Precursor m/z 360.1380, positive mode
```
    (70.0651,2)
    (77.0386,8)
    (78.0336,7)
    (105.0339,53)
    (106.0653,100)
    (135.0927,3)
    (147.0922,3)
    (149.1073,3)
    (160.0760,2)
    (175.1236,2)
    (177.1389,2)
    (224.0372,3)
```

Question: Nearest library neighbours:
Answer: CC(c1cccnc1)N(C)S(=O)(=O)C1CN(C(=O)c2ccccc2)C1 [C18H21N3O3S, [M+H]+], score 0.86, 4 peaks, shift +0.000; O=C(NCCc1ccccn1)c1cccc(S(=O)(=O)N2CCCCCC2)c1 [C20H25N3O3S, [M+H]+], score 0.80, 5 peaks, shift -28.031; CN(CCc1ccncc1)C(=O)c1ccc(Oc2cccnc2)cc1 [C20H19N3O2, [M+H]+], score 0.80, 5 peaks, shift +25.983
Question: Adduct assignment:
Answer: [M+H]+
Question: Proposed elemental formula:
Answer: C18H21N3O3S
Question: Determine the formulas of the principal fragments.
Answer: 135.0927 C8H11N2+, 106.0653 C7H8N+, 105.0339 C7H5O+, 78.0336 C5H4N+, 77.0386 C6H5+
Question: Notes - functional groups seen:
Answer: amide; sulfonamide; benzene ring; pyridine
Question: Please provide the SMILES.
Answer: CC(c1ccccn1)N(C)S(=O)(=O)C1CN(C(=O)c2ccccc2)C1
Question: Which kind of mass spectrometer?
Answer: Bruker timsTOF Pro 2
Question: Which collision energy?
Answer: 40 eV
Question: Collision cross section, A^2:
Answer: 177.0
